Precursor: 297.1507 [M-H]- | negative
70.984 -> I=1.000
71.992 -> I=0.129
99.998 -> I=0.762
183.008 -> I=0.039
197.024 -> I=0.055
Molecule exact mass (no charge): 298.1576
Molecular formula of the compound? C12H22N6OS
Fragmentation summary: 99.998 C2H2N3S-
How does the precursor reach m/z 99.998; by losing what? C10H19N3O
Connectivity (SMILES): CN1CCN(CCNC(=O)Nc2cnns2)CC1(C)C
Which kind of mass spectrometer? Bruker timsTOF Pro 2
CE: 60 eV
CCS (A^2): 180.5
